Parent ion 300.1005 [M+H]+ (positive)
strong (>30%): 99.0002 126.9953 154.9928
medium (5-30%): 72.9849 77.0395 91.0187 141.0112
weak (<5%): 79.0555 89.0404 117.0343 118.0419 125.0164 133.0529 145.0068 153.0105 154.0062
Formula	C14H18ClNO4
Groups	amide, phenol, methoxy, benzene ring, aryl chloride
Smiles	COCC(NC(=O)c1ccc(Cl)c(O)c1)C1CCCO1
Name	4-chloro-3-hydroxy-N-[2-methoxy-1-(oxolan-2-yl)ethyl]benzamide
Instrument	Bruker timsTOF Pro 2
Collision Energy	60 eV
Ccs	166.4
